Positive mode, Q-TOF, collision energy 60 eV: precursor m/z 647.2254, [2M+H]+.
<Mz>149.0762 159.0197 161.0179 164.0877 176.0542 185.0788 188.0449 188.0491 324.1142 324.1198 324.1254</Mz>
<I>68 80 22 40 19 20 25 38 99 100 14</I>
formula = C15H18FN3O2S
groups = sulfonamide; benzene ring; pyrrolidine; imidazole; aryl fluoride
smiles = Cc1nc(S(=O)(=O)N2CCC(c3ccc(F)cc3)C2)cn1C
